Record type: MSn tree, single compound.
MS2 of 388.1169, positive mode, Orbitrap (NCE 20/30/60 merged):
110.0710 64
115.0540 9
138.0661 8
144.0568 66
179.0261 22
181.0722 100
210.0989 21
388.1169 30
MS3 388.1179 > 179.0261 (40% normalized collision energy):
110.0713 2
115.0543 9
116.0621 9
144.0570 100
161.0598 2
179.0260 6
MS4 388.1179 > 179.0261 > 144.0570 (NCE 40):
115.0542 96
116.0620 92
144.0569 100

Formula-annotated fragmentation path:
C18H19ClN5O3+ -(C8H11N5O2)-> C10H8ClO+ -(Cl)-> C10H8O+
Question: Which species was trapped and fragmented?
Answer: [M+H]+
Question: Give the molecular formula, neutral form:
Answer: C18H18ClN5O3
Question: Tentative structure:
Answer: Cn1ccnc1C1(CNC(=O)C2CC2c2ccc(Cl)cc2)NC(=O)NC1=O
